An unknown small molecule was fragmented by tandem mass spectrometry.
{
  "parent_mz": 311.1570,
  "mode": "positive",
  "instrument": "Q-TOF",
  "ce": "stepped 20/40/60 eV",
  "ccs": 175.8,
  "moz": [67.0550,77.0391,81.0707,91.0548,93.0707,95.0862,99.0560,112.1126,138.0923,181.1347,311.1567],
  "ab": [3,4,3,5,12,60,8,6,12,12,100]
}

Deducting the [M+H]+ adduct from the precursor gives 311.1570 - 1.0073 = 310.1497 Da.
formula_candidates=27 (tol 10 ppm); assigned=C16H20F2N2O2; error=+1.4 ppm; rdbe=7
Breaking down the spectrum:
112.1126 C7H14N+, loss of C9H7F2NO2
99.0560 C4H7N2O+, loss of C12H14F2O
95.0862 C7H11+, loss of C9H10F2N2O2
81.0707 C6H9+, loss of C10H12F2N2O2
77.0391 C6H5+, loss of C10H16F2N2O2; phenyl
Bond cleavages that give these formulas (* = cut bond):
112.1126 *N1CC(CC2CC2)C1
99.0560 *NC(=O)N1CC(*)C1
95.0862 *CC(C*)CC1CC1
Note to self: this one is O=C(NCCOc1ccc(F)cc1F)N1CC(CC2CC2)C1, C16H20F2N2O2.
